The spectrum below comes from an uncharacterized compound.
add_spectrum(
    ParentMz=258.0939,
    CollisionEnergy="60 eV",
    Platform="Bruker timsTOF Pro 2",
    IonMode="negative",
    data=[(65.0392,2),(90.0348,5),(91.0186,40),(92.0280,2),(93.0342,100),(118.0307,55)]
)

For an [M-H]- ion, the uncharged species has mass 258.0939 + 1.0073 = 259.1012 Da.
Formula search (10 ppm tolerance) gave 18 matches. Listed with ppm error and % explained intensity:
C15H14FNO2 +1.2 ppm, 100%
C8H14FN7S -1.4 ppm, 100%
C18H13NO +5.6 ppm, 100%
C15H14FNO2 and C18H13NO tie on the fragments. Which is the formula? C15H14FNO2 (+1.2 ppm, RDBE 9).
Peak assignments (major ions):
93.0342 C6H5O-, loss of C9H8FNO
91.0186 C6H3O-, loss of C9H10FNO
90.0348 C6H4N-, loss of C9H9FO2
Fragment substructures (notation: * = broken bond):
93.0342 *c1ccccc1O
91.0186 *c1ccccc1O
Compound: O=C(NCCc1ccc(F)cc1)c1ccccc1O; Formula: C15H14FNO2
